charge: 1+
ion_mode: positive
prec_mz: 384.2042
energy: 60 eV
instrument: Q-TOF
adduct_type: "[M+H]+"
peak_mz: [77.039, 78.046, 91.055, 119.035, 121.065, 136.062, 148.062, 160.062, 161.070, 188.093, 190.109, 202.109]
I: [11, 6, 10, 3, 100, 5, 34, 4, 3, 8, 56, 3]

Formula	C20H25N5O3
Groups	alcohol; methoxy; aniline nitrogen; benzene ring; pyrrolidine; imidazole; pyrimidine
Smiles	COc1ccc(COCC(O)Cn2cnc3c(N4CCCC4)ncnc32)cc1
